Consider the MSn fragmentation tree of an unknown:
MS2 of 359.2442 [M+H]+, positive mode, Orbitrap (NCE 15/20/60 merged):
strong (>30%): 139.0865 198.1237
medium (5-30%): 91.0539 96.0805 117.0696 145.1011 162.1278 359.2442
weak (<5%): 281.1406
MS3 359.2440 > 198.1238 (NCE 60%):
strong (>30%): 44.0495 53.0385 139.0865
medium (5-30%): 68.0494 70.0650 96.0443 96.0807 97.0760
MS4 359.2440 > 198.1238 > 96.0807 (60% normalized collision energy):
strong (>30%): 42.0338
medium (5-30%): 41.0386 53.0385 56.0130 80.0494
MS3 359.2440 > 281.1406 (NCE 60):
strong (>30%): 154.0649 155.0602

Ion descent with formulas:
C20H31N4O2+ -(C11H15N)-> C9H16N3O2+ -(C3H6N2O2)-> C6H10N+
C20H31N4O2+ -(C4H14O)-> C16H17N4O+
1. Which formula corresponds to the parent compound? C20H30N4O2
2. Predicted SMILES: CNC(=O)CN1CCC(NC(=O)N2CCC(c3ccccc3)CC2)CC1
